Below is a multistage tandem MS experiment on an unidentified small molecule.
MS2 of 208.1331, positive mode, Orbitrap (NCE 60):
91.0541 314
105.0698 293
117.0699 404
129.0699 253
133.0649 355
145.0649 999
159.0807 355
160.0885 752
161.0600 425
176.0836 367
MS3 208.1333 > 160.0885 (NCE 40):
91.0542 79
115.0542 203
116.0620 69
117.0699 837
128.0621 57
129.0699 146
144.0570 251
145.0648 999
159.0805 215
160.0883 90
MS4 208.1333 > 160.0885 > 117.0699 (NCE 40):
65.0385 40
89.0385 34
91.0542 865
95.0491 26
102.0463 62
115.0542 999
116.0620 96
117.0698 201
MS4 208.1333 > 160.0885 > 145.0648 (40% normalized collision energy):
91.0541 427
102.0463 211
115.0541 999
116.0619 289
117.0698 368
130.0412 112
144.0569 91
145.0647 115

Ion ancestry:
C12H18NO2+ -(CH6NO)-> C11H12O+ -(C2H3O)-> C9H9+
C12H18NO2+ -(CH6NO)-> C11H12O+ -(CH3)-> C10H9O+
Adduct	[M+H]+
Formula	C12H17NO2
Class	Tetrahydroisoquinolines
Smiles	COc1cc2c(cc1OC)C(C)NCC2
Name	Salsolidine
